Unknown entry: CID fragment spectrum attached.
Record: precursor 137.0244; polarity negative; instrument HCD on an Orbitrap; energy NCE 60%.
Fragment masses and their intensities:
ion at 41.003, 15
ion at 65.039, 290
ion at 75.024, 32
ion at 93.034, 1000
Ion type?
[M-H]-
Precursor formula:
C7H5O3-
Major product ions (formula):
93.034 C6H5O-, 75.024 C6H3-, 65.039 C5H5-
Loss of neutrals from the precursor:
CO2 (carbon dioxide) to 93.034
Based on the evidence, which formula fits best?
C7H6O3
How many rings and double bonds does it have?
5
Assigned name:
salicylic acid
Give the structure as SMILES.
O=C(O)c1ccccc1O
Which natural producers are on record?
Nicotiana tabacum, Filipendula ulmaria, Vitis vinifera and 42 more
